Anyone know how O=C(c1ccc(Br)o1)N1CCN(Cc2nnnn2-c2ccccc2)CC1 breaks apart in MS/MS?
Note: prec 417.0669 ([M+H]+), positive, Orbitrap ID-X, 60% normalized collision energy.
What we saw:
172.923: 1.00 (C5H2BrO2+)
215.966: 0.34 (C7H7BrNO2+)
241.981: 0.22 (C9H9BrNO2+)
98.084: 0.07 (C5H10N2+)
271.008: 0.06 (C10H12BrN2O2+)
158.944: 0.05
97.076: 0.04 (C5H9N2+)
